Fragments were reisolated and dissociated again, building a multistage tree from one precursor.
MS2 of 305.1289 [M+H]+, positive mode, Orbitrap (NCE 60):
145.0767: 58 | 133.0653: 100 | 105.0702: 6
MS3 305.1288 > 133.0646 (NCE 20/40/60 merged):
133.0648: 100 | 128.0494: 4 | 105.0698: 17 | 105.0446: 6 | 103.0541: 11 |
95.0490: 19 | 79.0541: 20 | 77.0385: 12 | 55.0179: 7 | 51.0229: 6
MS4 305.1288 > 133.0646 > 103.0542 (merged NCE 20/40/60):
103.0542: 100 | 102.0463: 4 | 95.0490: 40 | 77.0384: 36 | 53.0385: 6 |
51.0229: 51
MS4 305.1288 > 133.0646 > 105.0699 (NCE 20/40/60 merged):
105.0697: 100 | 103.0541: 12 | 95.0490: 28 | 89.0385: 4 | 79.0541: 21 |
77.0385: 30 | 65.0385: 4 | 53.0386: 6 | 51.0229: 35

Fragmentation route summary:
C19H17N2O2+ -(C10H8N2O)-> C9H9O+ -(CH2O)-> C8H7+
C19H17N2O2+ -(C10H8N2O)-> C9H9O+ -(CO)-> C8H9+
Formula	C19H16N2O2
Smiles	c1cc2c(cc1CC(=O)Nc1cccc3cccnc13)CCO2
